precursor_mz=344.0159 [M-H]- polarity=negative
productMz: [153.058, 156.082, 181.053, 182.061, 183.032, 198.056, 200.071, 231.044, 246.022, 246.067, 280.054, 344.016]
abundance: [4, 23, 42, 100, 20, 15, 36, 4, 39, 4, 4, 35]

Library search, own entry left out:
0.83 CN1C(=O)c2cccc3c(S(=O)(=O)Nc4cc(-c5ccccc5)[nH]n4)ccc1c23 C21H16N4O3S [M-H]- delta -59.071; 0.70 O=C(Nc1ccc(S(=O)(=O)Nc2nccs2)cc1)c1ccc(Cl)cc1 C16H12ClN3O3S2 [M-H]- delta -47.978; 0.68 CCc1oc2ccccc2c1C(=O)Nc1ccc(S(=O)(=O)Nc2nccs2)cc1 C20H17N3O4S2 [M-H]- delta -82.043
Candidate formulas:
C8H12ClF4NO7 (-1.9 ppm), C9H13ClF5NO3S (+2.0 ppm), C15H11N3O3S2 (-2.9 ppm), C13H5F2N7OS (-3.6 ppm); 59 CHNOPSFCl formulas within 5 ppm
Molecular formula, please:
C15H11N3O3S2
Give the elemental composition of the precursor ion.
C15H10N3O3S2-
Propose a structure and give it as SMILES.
CN1C(=O)c2cccc3c(S(=O)(=O)Nc4nccs4)ccc1c23
What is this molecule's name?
1-methyl-2-oxo-N-(1,3-thiazol-2-yl)-1,2-dihydrobenzo[cd]indole-6-sulfonamide
Instrument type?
Orbitrap ID-X, MSn scans merged into one pseudo-MS2
Energy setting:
NCE 20/30/40/60 merged
